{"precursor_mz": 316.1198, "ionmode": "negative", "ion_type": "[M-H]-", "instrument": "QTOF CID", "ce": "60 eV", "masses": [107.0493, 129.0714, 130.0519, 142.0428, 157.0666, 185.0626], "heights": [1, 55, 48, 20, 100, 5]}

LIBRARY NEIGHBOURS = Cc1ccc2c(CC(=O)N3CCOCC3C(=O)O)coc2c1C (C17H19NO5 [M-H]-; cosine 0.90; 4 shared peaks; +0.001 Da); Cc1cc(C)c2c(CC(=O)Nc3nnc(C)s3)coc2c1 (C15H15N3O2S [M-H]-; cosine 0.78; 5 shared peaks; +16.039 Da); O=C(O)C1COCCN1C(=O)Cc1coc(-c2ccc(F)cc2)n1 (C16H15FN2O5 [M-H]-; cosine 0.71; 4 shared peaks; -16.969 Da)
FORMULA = C17H19NO5
PRECURSOR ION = C17H18NO5-
RDBE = 9
SMILES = Cc1cc2occ(CC(=O)N3CCOCC3C(=O)O)c2cc1C
